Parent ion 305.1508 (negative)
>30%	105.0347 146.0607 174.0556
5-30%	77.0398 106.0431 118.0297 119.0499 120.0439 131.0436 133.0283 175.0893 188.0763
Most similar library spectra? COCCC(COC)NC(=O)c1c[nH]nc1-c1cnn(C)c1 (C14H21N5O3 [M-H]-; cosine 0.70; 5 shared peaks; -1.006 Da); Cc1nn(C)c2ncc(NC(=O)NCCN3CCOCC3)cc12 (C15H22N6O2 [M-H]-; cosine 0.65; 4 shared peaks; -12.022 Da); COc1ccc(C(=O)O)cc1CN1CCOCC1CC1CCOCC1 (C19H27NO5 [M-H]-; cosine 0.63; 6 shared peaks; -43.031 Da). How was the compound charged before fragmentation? [M-H]-. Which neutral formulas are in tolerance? C16H22N2O4 (+0.4 ppm), C17H18N6 (-4.0 ppm), C11H22F4N2O3 (+4.6 ppm), C16H22F4O (-8.5 ppm), C19H24ClF (+9.9 ppm); 25 CHNOPSFCl formulas within 10 ppm. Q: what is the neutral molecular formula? C16H22N2O4. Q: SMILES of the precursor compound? COc1ccc(CC(=O)N2CCN(CCC(=O)O)CC2)cc1. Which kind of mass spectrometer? Bruker timsTOF Pro 2. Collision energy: 60 eV. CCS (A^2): 168.1.
